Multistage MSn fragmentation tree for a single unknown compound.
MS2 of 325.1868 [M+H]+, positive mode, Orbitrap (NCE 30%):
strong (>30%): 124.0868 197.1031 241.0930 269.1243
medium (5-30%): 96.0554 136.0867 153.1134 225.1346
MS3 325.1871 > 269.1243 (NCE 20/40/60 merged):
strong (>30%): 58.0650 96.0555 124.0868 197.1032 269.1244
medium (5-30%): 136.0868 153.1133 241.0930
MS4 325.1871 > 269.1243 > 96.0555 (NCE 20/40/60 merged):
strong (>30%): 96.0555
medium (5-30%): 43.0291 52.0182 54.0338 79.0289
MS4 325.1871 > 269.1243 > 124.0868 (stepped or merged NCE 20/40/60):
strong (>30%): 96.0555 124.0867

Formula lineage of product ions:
C15H25N4O4+ -(C4H8)-> C11H17N4O4+ -(C7H11NO4)-> C4H6N3+
C15H25N4O4+ -(C4H8)-> C11H17N4O4+ -(C5H7NO4)-> C6H10N3+
1. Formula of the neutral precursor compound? C15H24N4O4
2. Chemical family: Pyrrolopyrazoles
3. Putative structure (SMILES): N1(C(=O)OC(C)(C)C)Cc2c(N)nn(C(=O)OCC)c2C1(C)C
